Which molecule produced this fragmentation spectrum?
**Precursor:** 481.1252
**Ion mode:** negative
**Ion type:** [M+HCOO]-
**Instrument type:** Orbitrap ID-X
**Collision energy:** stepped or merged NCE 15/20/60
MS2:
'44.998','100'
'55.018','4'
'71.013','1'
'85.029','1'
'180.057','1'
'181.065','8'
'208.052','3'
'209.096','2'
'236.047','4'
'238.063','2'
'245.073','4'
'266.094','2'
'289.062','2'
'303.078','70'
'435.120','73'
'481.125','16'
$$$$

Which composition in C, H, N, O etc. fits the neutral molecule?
C22H25ClO7
Best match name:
Ertugliflozin
In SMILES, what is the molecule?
CCOc1ccc(Cc2cc(C34OCC(CO)(O3)C(O)C(O)C4O)ccc2Cl)cc1
